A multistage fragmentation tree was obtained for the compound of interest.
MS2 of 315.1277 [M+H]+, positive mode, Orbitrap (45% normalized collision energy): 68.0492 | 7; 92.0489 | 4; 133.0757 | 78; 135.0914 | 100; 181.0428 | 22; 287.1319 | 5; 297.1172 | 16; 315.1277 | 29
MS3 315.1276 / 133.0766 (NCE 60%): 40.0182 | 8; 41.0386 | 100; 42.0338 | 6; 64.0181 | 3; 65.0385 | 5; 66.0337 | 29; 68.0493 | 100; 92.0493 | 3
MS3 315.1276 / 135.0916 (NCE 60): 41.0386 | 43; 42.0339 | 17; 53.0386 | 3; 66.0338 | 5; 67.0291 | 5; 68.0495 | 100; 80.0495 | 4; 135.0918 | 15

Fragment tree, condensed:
C16H19N4OS+, minus C8H10N2OS gives C8H9N2+
C16H19N4OS+, minus C8H8N2OS gives C8H11N2+
Determine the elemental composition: C16H18N4OS
Tentative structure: Cc1cc(C(=O)Nc2nc3c(s2)CCCC3)nc(C2CC2)n1
